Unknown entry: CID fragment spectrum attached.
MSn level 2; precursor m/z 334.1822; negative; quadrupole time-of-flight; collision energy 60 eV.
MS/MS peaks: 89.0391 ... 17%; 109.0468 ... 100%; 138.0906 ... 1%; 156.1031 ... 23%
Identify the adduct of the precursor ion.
[M-H]-
Which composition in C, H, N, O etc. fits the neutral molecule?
C19H26FNO3
Molecular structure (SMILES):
CC(CC(=O)N1CCCC(CCC(=O)O)C1)Cc1cccc(F)c1
